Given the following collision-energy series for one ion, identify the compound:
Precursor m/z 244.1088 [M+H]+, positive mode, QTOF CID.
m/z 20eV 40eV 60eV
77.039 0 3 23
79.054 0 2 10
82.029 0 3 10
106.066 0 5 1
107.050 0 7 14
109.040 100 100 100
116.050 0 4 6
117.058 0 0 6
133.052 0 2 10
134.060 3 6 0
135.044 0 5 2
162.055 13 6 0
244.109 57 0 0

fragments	162.055 C9H8NO2+; 109.040 C5H5N2O+; 107.050 C7H7O+; 79.054 C6H7+; 77.039 C6H5+
formula	C13H13N3O2
smiles	c1c(O)ccc2c1CN(C(=O)c1cnn(C)c1)C2
